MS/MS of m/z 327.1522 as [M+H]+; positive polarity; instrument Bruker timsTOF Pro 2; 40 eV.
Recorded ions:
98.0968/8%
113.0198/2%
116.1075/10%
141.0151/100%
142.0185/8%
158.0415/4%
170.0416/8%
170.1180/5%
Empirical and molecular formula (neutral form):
C16H20F2N2O3
In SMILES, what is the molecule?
CC1CN(C(=O)CCNC(=O)c2ccc(F)cc2F)CC(C)O1
